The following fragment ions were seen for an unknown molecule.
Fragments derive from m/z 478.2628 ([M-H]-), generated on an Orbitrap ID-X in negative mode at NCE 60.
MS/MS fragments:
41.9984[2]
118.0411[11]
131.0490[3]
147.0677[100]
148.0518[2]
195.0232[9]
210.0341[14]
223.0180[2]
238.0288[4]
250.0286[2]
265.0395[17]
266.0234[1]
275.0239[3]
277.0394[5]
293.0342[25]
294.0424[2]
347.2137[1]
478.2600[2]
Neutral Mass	479.2697
Precursor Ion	C27H33FN5O2-
Fragments	147.0677 C7H7N4-; 118.0411 C6H4N3-
Formula	C27H34FN5O2
Rdbe	13
Class	Androstane steroids
Groups	amide; lactam; pyridine; imidazole
Smiles	CN1C(=O)C(F)=CC2(C)C3CCC4(C)C(C(=O)NCc5nc6ncccc6[nH]5)CCC4C3CCC12
